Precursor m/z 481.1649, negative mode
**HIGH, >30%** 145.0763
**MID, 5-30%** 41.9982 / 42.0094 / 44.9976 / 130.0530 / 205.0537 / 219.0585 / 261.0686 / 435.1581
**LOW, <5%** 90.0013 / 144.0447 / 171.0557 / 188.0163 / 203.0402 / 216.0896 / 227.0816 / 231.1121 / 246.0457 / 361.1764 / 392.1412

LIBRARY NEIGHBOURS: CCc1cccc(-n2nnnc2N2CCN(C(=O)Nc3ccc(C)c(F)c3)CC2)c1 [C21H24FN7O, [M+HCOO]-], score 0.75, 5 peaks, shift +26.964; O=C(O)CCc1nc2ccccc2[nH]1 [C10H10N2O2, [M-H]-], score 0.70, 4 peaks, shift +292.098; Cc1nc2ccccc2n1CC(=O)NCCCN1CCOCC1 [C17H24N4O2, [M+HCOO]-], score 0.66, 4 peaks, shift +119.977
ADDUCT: [M+HCOO]-
NEUTRAL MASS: 436.1681
FORMULA: C22H24N6O2S
RDBE: 14
CLASS: Organoheterocyclic compounds > Azoles > Tetrazoles
SMILES: CCc1ccccc1-n1nnnc1SCC(=O)NCCc1c[nH]c2cc(OC)ccc12
INSTRUMENT: Orbitrap ID-X, MSn scans merged into one pseudo-MS2
COLLISION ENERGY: stepped or merged NCE 15/20/40/60
